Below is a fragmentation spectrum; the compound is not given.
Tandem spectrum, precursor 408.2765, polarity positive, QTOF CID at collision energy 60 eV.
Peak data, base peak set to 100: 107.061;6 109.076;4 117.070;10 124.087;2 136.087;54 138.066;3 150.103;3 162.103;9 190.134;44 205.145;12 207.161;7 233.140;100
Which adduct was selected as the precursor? [M+H]+. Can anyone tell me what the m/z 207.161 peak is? C11H19N4+. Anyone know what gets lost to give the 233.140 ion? C12H17N. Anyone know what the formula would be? C24H33N5O. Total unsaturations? 11. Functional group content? aniline nitrogen, urea, benzene ring, piperidine, pyrimidine. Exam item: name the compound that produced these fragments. 3-[1-(2,6-dimethylpyrimidin-4-yl)piperidin-4-yl]-1-[(1-methyl-1,2,3,4-tetrahydronaphthalen-1-yl)methyl]urea. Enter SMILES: Cc1cc(N2CCC(NC(=O)NCC3(C)CCCc4ccccc43)CC2)nc(C)n1.
